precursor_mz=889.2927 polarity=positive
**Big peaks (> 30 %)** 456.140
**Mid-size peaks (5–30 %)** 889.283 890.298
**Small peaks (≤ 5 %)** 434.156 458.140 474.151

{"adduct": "[2M+Na]+", "formula": "C16H22F3N7O2S", "instrument": "Bruker timsTOF Pro 2", "collision_energy": "20 eV", "ccs": "280.8"}
